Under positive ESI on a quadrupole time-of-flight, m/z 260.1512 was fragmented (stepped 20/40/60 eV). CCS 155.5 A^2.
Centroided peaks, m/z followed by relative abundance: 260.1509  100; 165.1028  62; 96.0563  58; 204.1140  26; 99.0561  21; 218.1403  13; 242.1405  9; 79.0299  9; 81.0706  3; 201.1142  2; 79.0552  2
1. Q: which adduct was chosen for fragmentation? [M+H]+
2. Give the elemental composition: C13H17N5O
3. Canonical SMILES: C(c1nnc(C)o1)C1CCC(Nc2ncccn2)C1
